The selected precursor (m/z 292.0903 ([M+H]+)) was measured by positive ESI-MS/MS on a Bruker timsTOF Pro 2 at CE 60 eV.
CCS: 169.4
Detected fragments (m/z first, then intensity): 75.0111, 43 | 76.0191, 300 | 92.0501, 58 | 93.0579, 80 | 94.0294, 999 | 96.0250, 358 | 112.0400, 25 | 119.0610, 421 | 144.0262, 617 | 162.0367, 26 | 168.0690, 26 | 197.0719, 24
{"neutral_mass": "291.0819", "precursor_ion": "C14H12F2N3O2+", "fragments": "144.0262 C6H4F2NO+", "formula": "C14H11F2N3O2", "rdbe": "10", "groups": "amide, pyridine", "smiles": "O=C(c1ccc(OC(F)F)cn1)N1Cc2cccnc2C1"}
